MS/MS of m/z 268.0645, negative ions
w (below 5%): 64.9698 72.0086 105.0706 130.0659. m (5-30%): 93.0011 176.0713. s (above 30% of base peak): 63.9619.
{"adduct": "[M-H]-", "candidate_formulas": "C12H15NO4S (-1.5 ppm), C9H13F2NO6 (+2.5 ppm), C11H13FN3O2P (-4.3 ppm); 10 CHNOPSFCl formulas within 5 ppm", "formula": "C12H15NO4S", "fragments": "176.0713 C10H10NO2-; 105.0706 C8H9-; 93.0011 C2H5O2S-; 64.9698 HO2S-; 63.9619 O2S-", "smiles": "O=S(=O)(CC)N1Cc2ccccc2CC1C(=O)O", "instrument": "Orbitrap ID-X", "collision_energy": "NCE 60%"}
